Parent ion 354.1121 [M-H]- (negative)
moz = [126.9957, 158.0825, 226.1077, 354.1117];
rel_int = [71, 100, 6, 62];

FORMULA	C17H22ClNO5
SMILES	O=C(O)CN(C(=O)CCCOc1ccccc1Cl)C1CCOCC1
INSTRUMENT	Bruker timsTOF Pro 2
COLLISION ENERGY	20 eV
CCS	187.4
